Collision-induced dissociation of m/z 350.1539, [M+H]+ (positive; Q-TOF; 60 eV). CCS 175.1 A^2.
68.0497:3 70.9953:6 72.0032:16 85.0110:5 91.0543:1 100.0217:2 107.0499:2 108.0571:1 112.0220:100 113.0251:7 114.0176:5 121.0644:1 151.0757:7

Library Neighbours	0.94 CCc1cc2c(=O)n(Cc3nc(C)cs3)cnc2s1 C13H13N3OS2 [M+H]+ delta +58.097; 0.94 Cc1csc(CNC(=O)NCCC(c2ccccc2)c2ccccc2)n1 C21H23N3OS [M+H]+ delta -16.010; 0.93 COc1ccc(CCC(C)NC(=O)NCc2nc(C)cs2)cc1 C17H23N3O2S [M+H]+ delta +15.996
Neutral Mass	349.1460
Formula	C17H23N3O3S
Rdbe	8
Smiles	c1(OC)cc(CCCNC(=O)NCc2nc(C)cs2)ccc1OC
